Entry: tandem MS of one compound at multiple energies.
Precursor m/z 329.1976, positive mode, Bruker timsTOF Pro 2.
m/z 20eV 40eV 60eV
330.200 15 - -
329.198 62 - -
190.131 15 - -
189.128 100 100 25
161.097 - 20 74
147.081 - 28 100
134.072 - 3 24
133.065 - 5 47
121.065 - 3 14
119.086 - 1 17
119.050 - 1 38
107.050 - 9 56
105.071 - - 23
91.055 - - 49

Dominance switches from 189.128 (C13H17O+) to 147.081 (C10H11O+) across the collision energy range.
Adduct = [M+H]+
Fragments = 189.128 C13H17O+, 161.097 C11H13O+, 147.081 C10H11O+, 133.065 C9H9O+, 119.086 C9H11+, 107.050 C7H7O+, 105.071 C8H9+, 91.055 C7H7+
Formula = C18H24N4O2
Smiles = CCC(NC(=O)CCn1cncn1)c1ccc2c(c1)CC(C)(C)O2
